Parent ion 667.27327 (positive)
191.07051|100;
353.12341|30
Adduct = [M+H]+
Formula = C36H42O12
Groups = ester, ketone, phenol, alcohol, methoxy, glycoside, benzene ring
Smiles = C1(O)C(COC(=O)C=Cc2ccc(OC)c(OC)c2)OC(OC(CCc2ccc(O)cc2)CC(=O)CCc2ccc(O)cc2)C(O)C1O
Instrument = Orbitrap ID-X
Collision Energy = NCE 15%
